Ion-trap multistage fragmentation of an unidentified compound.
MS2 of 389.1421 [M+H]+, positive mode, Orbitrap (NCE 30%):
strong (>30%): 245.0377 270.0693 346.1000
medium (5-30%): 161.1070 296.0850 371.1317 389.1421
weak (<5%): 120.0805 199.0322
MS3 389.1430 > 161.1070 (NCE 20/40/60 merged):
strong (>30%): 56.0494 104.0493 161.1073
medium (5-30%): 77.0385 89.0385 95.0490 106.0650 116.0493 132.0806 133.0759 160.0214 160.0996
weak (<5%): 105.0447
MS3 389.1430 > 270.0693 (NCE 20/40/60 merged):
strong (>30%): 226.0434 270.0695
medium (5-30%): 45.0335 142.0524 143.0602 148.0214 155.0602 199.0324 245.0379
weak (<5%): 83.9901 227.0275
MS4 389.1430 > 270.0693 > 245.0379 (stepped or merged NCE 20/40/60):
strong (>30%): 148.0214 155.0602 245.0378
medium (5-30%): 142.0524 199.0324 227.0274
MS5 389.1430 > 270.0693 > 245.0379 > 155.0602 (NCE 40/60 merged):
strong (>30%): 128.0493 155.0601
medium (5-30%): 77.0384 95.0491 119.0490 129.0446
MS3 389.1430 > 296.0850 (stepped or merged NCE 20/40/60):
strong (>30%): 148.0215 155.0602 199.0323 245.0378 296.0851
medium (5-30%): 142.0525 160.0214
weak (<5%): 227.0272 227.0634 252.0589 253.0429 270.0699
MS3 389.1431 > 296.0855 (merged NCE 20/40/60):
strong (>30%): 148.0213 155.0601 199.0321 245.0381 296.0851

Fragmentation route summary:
C22H21N4OS+ -(C12H8N2OS)-> C10H13N2+
C22H21N4OS+ -(C8H9N)-> C14H12N3OS+
C22H21N4OS+ -(C6H7N)-> C16H14N3OS+
C22H21N4OS+ -(C6H7N)-> C16H14N3OS+
{"formula": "C22H20N4OS", "smiles": "O=C(c1csc(-c2cc3ccccc3[nH]2)n1)N1CCN(c2ccccc2)CC1"}
